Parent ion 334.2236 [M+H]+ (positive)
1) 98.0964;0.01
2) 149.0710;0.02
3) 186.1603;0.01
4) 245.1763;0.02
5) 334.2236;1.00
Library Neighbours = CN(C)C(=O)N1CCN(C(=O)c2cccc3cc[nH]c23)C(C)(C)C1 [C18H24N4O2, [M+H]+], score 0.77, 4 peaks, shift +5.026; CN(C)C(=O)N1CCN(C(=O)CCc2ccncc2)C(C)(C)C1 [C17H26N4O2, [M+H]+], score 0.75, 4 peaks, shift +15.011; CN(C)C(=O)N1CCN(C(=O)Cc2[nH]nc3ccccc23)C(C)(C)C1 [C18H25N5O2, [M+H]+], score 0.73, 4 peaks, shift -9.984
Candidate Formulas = C17H27N5O2 (-0.5 ppm), C17H35NOS2 (+1.0 ppm), C12H28ClN9 (+2.1 ppm); 6 CHNOPSFCl formulas within 5 ppm
Formula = C17H27N5O2
Smiles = CN(C)C(=O)N1CCN(C(=O)C2CCn3cncc3C2)C(C)(C)C1
Instrument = Orbitrap ID-X
Collision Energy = NCE 20%
